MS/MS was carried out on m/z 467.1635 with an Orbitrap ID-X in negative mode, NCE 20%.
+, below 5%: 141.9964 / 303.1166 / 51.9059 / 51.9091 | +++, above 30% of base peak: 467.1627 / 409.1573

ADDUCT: [M-H]-
FORMULA: C25H28N2O5S
FRAGMENTS: 409.1573 C23H25N2O3S-, 141.9964 C5H4NO2S-
CLASS: Phenoxyacetic acid derivatives
GROUPS: carboxylic acid; sulfonamide; benzene ring; pyridine
NAME: Evatanepag
SMILES: C(=O)(O)COc1cccc(CN(Cc2ccc(C(C)(C)C)cc2)S(=O)(=O)c2cccnc2)c1
